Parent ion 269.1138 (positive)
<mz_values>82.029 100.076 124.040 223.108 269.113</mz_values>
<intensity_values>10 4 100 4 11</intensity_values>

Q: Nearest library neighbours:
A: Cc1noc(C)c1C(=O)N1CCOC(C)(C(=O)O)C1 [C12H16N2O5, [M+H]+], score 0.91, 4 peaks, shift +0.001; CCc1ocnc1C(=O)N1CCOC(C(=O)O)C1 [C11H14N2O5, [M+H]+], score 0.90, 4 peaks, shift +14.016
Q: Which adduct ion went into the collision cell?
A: [M+H]+
Q: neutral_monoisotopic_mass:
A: 268.1059
Q: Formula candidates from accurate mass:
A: C12H16N2O5 (+2.2 ppm), C10H18F2N2O2S (+3.1 ppm), C13H17FN2OS (+7.3 ppm), C12H19ClF2O2 (+8.8 ppm); 23 CHNOPSFCl formulas within 10 ppm
Q: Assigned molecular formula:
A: C12H16N2O5
Q: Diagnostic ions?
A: 100.076 = methylene-morpholinium
Q: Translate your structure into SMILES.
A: Cc1noc(C)c1C(=O)N1CC(C)OC(C(=O)O)C1
Q: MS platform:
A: Bruker timsTOF Pro 2
Q: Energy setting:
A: 20 eV
